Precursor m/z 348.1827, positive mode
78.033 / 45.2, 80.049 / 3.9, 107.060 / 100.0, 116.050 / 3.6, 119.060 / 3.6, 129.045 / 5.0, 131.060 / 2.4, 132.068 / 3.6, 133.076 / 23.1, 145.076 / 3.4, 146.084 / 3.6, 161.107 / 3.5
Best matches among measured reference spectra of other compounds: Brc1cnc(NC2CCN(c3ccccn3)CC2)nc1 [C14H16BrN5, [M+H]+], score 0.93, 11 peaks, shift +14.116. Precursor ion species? [M+H]+. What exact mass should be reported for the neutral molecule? 347.1746. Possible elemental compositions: C13H27F2NO7 (-0.4 ppm), C20H21N5O (+2.3 ppm), C13H26N5O4P (+9.2 ppm); 39 CHNOPSFCl formulas within 10 ppm. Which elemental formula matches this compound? C20H21N5O. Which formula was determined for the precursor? C20H22N5O+. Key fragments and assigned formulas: 133.076 C8H9N2+, 132.068 C8H8N2+, 129.045 C8H5N2+, 119.060 C7H7N2+, 116.050 C8H6N+, 107.060 C6H7N2+, 80.049 C5H6N+, 78.033 C5H4N+. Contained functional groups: amide, benzene ring, pyridine, piperidine. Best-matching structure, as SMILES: CN(C(=O)c1cnc2ccccc2n1)C1CCN(c2ccccn2)CC1. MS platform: Bruker timsTOF Pro 2. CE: 60 eV. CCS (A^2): 186.9.
